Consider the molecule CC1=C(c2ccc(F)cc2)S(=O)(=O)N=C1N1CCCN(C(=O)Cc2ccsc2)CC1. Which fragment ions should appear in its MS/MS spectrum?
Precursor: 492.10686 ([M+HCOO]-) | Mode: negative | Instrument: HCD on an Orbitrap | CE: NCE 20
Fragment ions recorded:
s (> 30 %) at m/z 44.99773	258.14047 [C15H17FN3-]	382.13916 [C21H21FN3OS-]	446.10117 [C21H21FN3O3S2-].
m (5–30 %) at m/z 146.04044	160.05608	256.05951	282.03879	322.10278 [C15H17FN3O2S-]	355.12790 [C20H20FN2OS-].
w (≤ 5 %) at m/z 223.09079 [C11H15N2OS-]	384.15479 [C21H23FN3OS-].
